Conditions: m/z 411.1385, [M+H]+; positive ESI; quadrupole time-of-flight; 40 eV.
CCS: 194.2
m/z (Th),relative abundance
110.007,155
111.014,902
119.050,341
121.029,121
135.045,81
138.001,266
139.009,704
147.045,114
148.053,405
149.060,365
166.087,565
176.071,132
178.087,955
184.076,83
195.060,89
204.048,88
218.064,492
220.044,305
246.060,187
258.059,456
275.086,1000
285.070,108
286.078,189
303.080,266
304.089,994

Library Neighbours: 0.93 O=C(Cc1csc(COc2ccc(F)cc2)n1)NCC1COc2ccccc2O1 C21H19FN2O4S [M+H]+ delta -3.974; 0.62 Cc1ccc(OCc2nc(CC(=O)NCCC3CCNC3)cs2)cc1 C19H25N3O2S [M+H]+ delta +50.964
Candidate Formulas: C12H27ClN2O11 (+2.2 ppm), C22H22N2O4S (+2.9 ppm), C13H26Cl2F2N4O4 (+3.2 ppm), C17H28FO6PS (-3.9 ppm), C17H26ClF2N2O3P (-6.2 ppm); 203 CHNOPSFCl formulas within 10 ppm
Formula: C22H22N2O4S
Fragments: 304.089 C15H16N2O3S+; 178.087 C10H12NO2+; 166.087 C9H12NO2+; 139.009 C6H5NOS+; 111.014 C5H5NS+
Smiles: c1(COc2ccc(C)cc2)nc(CC(=O)NCC2COc3ccccc3O2)cs1
Name: N-[(2,3-dihydro-1,4-benzodioxin-2-yl)methyl]-2-{2-[(4-methylphenoxy)methyl]-1,3-thiazol-4-yl}acetamide
